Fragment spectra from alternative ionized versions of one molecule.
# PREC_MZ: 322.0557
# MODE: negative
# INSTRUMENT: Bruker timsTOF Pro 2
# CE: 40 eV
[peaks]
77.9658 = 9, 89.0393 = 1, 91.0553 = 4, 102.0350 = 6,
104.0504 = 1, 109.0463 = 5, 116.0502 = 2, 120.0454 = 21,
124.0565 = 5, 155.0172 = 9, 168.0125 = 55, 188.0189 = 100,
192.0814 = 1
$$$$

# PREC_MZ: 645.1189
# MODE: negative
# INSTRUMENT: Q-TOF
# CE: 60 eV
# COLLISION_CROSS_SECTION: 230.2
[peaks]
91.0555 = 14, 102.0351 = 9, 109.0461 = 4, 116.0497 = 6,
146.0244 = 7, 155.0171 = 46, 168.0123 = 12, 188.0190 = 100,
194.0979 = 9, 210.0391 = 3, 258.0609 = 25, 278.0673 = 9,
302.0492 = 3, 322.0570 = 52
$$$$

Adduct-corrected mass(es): 323.0630 from 322.0557 as [M-H]-, 323.0631 from 645.1189 as [2M-H]-.
{"formula": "C15H14FNO4S", "fragments": "from the [M-H]- precursor, 188.0189 C7H7FNO2S-, 168.0125 C7H6NO2S-, 155.0172 C7H7O2S-, 120.0454 C7H6NO-, 77.9658 NO2S-", "smiles": "Cc1cccc(F)c1S(=O)(=O)NCc1cccc(C(=O)O)c1"}
